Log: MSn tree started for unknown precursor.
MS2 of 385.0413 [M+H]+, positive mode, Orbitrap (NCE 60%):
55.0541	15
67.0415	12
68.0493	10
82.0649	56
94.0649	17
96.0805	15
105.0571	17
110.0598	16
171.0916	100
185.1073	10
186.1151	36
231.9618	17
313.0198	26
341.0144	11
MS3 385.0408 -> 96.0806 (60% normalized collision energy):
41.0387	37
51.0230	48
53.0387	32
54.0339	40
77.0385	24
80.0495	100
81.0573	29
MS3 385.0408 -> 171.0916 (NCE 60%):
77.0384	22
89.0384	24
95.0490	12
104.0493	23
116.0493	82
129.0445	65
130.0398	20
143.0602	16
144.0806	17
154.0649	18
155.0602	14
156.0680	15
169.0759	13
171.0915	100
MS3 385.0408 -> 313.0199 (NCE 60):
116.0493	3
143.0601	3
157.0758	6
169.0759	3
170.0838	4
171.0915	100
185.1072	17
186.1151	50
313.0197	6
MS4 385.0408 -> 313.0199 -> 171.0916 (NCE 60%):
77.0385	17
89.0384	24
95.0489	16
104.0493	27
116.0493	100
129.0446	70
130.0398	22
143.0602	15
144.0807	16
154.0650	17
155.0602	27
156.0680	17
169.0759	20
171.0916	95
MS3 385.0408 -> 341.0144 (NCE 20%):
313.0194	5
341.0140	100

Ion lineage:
C15H18IN2O2+ -(C9H8INO2)-> C6H10N+
C15H18IN2O2+ -(C4H7IO2)-> C11H11N2+
C15H18IN2O2+ -(C3H4O2)-> C12H14IN2+ -(CH3I)-> C11H11N2+
C15H18IN2O2+ -(C2H4O)-> C13H14IN2O+
Best-fit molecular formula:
C15H17IN2O2
Identify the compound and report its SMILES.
O=C1C(N2CCOCC2)=CCCN1c1ccc(I)cc1
